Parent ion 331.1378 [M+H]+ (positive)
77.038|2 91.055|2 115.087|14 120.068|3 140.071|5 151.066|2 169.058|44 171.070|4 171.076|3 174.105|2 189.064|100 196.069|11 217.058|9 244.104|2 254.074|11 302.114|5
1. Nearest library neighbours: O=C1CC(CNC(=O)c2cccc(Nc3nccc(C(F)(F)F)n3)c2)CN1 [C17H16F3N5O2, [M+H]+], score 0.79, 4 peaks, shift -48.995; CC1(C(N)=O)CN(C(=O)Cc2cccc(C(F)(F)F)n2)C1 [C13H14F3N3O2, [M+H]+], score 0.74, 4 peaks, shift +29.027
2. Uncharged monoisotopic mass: 330.1304
3. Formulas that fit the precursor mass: C14H17F3N4O2 (+0.5 ppm), C16H23FO4S (+1.3 ppm), C11H18F4N4O3 (-3.0 ppm), C11H21F3N4O2S (-9.7 ppm); 58 CHNOPSFCl formulas within 10 ppm
4. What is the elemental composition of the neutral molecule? C14H17F3N4O2
5. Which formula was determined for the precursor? C14H18F3N4O2+
6. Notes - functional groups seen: amide, lactam, pyrazole, trifluoromethyl
7. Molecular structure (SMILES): c12c(C(F)(F)F)n[nH]c1CCC(C(=O)N1CC(=O)N(CC)C1)C2
8. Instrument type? Bruker timsTOF Pro 2
9. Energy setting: 40 eV
10. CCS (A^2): 179.1
